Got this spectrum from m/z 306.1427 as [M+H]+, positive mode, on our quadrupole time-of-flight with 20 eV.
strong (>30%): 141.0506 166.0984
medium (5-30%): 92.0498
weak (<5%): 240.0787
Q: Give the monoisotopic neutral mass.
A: 305.1340
Q: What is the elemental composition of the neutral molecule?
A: C16H17F2N3O
Q: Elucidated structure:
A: CC(NCC(=O)NCc1cccnc1)c1ccc(F)c(F)c1
Q: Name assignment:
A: 2-{[1-(3,4-difluorophenyl)ethyl]amino}-N-[(pyridin-3-yl)methyl]acetamide
